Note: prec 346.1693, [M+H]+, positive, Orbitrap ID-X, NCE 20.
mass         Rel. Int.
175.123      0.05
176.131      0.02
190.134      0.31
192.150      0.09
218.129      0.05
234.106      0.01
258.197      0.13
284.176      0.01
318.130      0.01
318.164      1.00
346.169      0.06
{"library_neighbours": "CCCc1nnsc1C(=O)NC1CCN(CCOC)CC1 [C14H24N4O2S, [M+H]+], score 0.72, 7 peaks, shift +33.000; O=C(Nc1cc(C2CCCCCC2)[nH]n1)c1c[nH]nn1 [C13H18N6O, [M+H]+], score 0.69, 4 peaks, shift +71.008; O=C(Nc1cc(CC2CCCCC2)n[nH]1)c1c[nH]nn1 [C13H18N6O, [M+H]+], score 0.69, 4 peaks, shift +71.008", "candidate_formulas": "C17H23N5OS (-0.9 ppm), C9H27N7O3S2 (+1.0 ppm), C14H21F2N5O3 (+2.3 ppm), C14H30ClFNO3P (-4.5 ppm); 23 CHNOPSFCl formulas within 5 ppm", "formula": "C17H23N5OS", "precursor_ion": "C17H24N5OS+", "smiles": "CCCc1nnsc1C(=O)NCC1CCN(c2ccncc2)CC1"}
